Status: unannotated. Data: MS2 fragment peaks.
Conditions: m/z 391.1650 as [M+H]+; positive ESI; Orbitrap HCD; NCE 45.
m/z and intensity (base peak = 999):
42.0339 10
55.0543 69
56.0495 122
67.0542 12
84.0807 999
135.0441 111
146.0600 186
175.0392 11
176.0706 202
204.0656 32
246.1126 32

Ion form [M+H]+; neutral M computed as 391.1650 - 1.0073 = 390.1577.
Candidates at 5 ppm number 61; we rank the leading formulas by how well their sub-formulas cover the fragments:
C13H20F2N8O4 +0.4 ppm, 100%
C23H22N2O4 -0.6 ppm, 100%
C18H23ClN6O2 +1.6 ppm, 100%
Tied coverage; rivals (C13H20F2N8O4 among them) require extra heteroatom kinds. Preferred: C23H22N2O4, -0.6 ppm, RDBE 14.
Peak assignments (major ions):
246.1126 C14H16NO3+, loss of C9H7NO
204.0656 C11H10NO3+, loss of C12H13NO
176.0706 C10H10NO2+, loss of C13H13NO2
146.0600 C9H8NO+, loss of C14H15NO3
135.0441 C8H7O2+, loss of C15H16N2O2; methylenedioxybenzyl or methoxybenzoyl
84.0807 C5H10N+, loss of C18H13NO4; tetrahydropyridinium (piperidine type)
56.0495 C3H6N+, loss of C20H17NO4
55.0543 C4H7+, loss of C19H16N2O4
Product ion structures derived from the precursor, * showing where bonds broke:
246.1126 *C1CCN(C(=O)Cc2ccc3c(c2)OCO3)CC1
146.0600 *Oc1cccc2cccnc12
135.0441 *Cc1ccc2c(c1)OCO2
84.0807 *C1CCN(*)CC1
Answer: C23H22N2O4, O=C(Cc1ccc2c(c1)OCO2)N1CCC(Oc2cccc3cccnc23)CC1
